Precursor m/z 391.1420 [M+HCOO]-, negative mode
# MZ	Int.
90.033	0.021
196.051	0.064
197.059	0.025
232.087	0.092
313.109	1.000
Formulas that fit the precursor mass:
C14H23ClF4N2O (+0.8 ppm), C20H18N4O2 (+2.4 ppm), C14H20F2N4O4 (-4.2 ppm), C15H16F2N8 (-8.1 ppm); 71 CHNOPSFCl formulas within 10 ppm
MolecularFormula:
C20H18N4O2
What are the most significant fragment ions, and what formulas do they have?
313.109 C19H13N4O-; 196.051 C11H6N3O-
Canonical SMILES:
COc1ccccc1-c1nn(C)cc1C(=O)NCc1cccc(C#N)c1
Instrument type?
Bruker timsTOF Pro 2
CE:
20/40/60 eV combined
Collision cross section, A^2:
197.6
